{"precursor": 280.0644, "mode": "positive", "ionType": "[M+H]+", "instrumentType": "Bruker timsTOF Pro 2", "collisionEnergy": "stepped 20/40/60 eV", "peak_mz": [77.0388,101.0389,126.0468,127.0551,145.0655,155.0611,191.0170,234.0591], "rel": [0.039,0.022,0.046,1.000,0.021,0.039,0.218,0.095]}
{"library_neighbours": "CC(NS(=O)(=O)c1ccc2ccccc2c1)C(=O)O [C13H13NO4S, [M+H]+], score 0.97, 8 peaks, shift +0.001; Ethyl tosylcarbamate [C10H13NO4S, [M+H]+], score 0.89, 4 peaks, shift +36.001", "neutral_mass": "279.0565", "formula": "C13H13NO4S", "fragments": "234.0591 C12H12NO2S+, 191.0170 C10H7O2S+, 127.0551 C10H7+", "neutral_losses": "CH2O2 (formic acid (or H2O + CO)) to 234.0591", "smiles": "O=C(O)CN(C)S(=O)(=O)c1ccc2ccccc2c1"}
